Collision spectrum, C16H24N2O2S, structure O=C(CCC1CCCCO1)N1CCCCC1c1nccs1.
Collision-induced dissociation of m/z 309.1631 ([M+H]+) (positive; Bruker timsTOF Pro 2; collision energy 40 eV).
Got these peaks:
- big peaks (>30%): 81.070 [C6H9+]; 84.081 [C5H10N+]; 85.028 [C4H5O2+]; 86.006 [C3H4NS+]; 95.086 [C7H11+]; 97.065 [C6H9O+]; 123.081 [C8H11O+]; 141.092 [C8H13O2+]
- mid-size peaks (5-30%): 67.054 [C5H7+]; 79.054 [C6H7+]; 99.081 [C6H11O+]; 105.070 [C8H9+]; 152.053 [C8H10NS+]; 169.080 [C8H13N2S+]
- small peaks (<5%): 77.038 [C6H5+]; 93.070 [C7H9+]
